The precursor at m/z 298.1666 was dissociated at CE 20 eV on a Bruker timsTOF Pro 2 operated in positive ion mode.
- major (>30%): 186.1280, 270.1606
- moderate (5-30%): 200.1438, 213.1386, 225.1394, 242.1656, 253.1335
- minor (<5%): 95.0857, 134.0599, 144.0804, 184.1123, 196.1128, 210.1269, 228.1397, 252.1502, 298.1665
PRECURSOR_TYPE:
[M+H]+
Formula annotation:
C16H19N5O
Compound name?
1-[(4aS,9aS)-4a-methyl-2,3,4,4a,9,9a-hexahydro-1H-carbazol-9-yl]-2-(1H-1,2,3,4-tetrazol-1-yl)ethan-1-one
Elucidated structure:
CC12CCCCC1N(C(=O)Cn1cnnn1)c1ccccc12
